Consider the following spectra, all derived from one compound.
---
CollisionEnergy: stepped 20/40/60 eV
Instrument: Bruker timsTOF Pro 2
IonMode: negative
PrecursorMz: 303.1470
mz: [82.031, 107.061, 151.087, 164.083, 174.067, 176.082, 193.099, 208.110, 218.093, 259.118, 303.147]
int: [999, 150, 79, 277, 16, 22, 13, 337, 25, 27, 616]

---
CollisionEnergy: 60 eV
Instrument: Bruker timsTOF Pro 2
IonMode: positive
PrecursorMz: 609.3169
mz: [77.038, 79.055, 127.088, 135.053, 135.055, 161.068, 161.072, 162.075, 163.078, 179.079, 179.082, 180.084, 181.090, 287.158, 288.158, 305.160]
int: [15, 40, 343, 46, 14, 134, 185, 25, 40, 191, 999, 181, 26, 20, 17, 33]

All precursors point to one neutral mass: 304.1543 from 303.1470 as [M-H]-; 304.1548 from 609.3169 as [2M+H]+.
FORMULA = C15H20N4O3
FRAGMENTS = from the [M-H]- precursor, 208.110 C10H14N3O2-, 164.083 C8H10N3O-, 151.087 C8H11N2O-, 107.061 C6H7N2-, 82.031 C4H4NO-
SMILES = Cc1cc(CN(C)C(=O)c2n[nH]c3c2CC(C)OC3C)no1
